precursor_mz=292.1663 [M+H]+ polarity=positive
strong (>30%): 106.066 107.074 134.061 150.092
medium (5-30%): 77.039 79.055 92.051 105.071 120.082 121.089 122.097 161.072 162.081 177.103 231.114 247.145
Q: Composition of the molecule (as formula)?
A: C15H21N3O3
Q: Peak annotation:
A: 150.092 C9H12NO+; 134.061 C8H8NO+; 106.066 C7H8N+
Q: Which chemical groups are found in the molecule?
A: amide; alcohol; pyridine; piperidine
Q: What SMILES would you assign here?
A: CC(C)c1ccc(C(=O)N2CCC(O)(C(N)=O)CC2)cn1
Q: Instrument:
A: Bruker timsTOF Pro 2
Q: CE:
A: 60 eV
Q: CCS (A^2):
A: 172.4
